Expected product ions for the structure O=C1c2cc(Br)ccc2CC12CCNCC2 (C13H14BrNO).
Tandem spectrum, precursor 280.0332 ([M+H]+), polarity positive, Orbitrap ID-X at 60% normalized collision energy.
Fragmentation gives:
42.0339 28
56.0495 57
128.0621 19
130.0777 46
154.0777 80
166.0779 21
170.0728 19
206.9807 22
232.9963 31
248.9911 31
278.0178 72
280.0335 100
